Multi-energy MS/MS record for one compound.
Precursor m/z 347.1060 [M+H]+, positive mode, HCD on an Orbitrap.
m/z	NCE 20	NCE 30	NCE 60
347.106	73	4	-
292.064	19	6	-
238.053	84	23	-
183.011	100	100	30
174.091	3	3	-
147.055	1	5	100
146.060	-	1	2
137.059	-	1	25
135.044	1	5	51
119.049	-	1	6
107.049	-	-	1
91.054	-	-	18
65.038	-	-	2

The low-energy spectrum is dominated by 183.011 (C8H7O3S+), the high-energy spectrum by 147.055 (C8H7N2O+).
Candidate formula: C17H18N2O4S
Proposed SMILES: c1(OC2CN(S(=O)(=O)c3ccc4c(c3)CCO4)C2)ccnc(C)c1
